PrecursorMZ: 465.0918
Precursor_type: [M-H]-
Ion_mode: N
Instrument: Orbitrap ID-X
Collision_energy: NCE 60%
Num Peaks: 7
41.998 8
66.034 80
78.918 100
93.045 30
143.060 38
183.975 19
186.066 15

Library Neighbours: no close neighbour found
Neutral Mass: 466.1004
Formula: C23H23BrN4O2
Class: N-acylpiperidines
Smiles: Cc1cc(Br)ccc1NC(=O)C1CCN(C(=O)c2cccn2-c2cccnc2)CC1
Name: N-(4-BROMO-2-METHYLPHENYL)-1-[1-(PYRIDIN-3-YL)-1H-PYRROLE-2-CARBONYL]PIPERIDINE-4-CARBOXAMIDE
